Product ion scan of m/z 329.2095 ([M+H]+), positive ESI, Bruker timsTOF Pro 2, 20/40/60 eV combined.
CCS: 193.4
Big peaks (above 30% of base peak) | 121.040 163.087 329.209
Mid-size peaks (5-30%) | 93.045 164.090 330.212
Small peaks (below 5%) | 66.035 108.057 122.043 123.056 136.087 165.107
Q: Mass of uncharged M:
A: 328.2012
Q: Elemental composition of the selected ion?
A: C17H25N6O+
Q: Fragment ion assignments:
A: 163.087 C9H11N2O+, 123.056 C6H7N2O+, 121.040 C6H5N2O+, 93.045 C5H5N2+
Q: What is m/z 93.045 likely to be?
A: C5H5N2+
Q: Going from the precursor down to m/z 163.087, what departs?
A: C8H14N4
Q: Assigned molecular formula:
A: C17H24N6O
Q: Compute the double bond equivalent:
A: 9
Q: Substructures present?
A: amide, aniline nitrogen, pyridine, piperazine, pyrazole
Q: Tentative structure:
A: CC(C)Nc1ccc(C(=O)N2CCN(c3cnn(C)c3)CC2)cn1
